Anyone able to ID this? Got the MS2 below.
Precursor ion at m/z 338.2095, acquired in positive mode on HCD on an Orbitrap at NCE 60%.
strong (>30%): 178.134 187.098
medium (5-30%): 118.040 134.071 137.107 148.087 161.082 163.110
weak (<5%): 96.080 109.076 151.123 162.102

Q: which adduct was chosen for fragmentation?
[M+H]+
Peak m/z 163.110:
C9H13N3+
Neutral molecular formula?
C18H23N7
Degree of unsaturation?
11
Compound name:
5-ethyl-2,4-dimethyl-6-(4-{pyrazolo[1,5-a]pyrimidin-5-yl}piperazin-1-yl)pyrimidine
Inferred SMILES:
CCc1c(C)nc(C)nc1N1CCN(c2ccn3nccc3n2)CC1
